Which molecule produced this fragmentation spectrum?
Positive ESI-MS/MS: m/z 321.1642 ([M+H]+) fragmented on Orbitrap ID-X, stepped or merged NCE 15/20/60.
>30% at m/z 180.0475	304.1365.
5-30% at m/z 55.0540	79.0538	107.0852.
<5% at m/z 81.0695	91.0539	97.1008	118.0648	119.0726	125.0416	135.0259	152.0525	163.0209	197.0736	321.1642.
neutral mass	320.1558
precursor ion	C17H25N2O2S+
neutral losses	H3N (ammonia) to 304.1365
formula	C17H24N2O2S
smiles	NC(=O)c1c(NC(=O)CCC2CCCC2)sc2c1CCCC2
